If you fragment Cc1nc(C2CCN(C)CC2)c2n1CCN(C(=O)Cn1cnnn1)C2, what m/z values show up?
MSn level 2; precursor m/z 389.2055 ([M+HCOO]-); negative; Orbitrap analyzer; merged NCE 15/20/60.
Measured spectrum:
strong (>30%): 97.040 127.026 343.200
medium (5-30%): 44.998 55.030 124.051 152.057 178.135
weak (<5%): 231.162 233.176 315.193
